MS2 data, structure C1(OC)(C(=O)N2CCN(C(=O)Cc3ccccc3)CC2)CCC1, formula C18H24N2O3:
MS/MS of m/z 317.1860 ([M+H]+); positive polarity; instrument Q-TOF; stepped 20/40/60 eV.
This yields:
dominant (30-100%): 85.065 [C5H9O+],91.054 [C7H7+],205.134 [C12H17N2O+],285.160 [C17H21N2O2+],317.186 [C18H25N2O3+] | intermediate (5-30%): 70.065 [C4H8N+],71.060,87.092 [C4H11N2+],117.070,124.076 [C7H10NO+],167.118 [C9H15N2O+],188.107 [C12H14NO+],199.076,199.145 [C10H19N2O2+] | minor (0-5%): 98.060 [C5H8NO+],113.060 [C6H9O2+],123.092 [C7H11N2+],139.123 [C8H15N2+],171.081 [C12H11O+],257.164 [C16H21N2O+]
